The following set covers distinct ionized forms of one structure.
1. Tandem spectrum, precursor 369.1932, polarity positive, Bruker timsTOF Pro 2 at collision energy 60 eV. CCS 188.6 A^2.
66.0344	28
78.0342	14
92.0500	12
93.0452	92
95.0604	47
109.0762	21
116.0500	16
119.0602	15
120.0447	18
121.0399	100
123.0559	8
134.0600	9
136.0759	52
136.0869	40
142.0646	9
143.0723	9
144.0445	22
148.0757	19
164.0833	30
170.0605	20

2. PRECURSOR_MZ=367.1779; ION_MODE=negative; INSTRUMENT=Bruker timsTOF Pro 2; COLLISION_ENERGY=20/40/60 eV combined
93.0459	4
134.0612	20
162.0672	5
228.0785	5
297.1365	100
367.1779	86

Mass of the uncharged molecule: 368.1859 from 369.1932 as [M+H]+; 368.1852 from 367.1779 as [M-H]-.
Q: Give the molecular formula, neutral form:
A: C20H24N4O3
Q: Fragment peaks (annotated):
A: from the [M+H]+ precursor, 136.0869 C7H10N3+, 136.0759 C8H10NO+, 121.0399 C6H5N2O+, 95.0604 C5H7N2+, 93.0452 C5H5N2+
Q: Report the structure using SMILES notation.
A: CC(C)C(=O)Nc1cc(C(=O)N2CCN(c3cccc(O)c3)CC2)ccn1
